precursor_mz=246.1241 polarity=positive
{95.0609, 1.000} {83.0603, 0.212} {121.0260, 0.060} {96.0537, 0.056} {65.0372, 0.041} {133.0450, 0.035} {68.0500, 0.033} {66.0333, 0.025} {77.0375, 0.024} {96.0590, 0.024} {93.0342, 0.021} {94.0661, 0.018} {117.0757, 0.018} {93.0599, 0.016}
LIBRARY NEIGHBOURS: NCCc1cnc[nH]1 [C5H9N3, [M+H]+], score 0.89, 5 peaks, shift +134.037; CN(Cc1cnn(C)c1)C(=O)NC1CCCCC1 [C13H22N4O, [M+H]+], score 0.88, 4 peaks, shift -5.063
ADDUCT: [M+H]+
FORMULA: C13H15N3O2
FRAGMENTS: 95.0609 C5H7N2+, 83.0603 C4H7N2+, 65.0372 C5H5+
DIAGNOSTIC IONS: 77.0375 = phenyl
SMILES: CN(Cc1cnn(C)c1)C(=O)c1ccccc1O
NAME: 2-hydroxy-N-methyl-N-[(1-methyl-1H-pyrazol-4-yl)methyl]benzamide
INSTRUMENT: Bruker timsTOF Pro 2
COLLISION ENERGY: 60 eV
CCS: 160.3
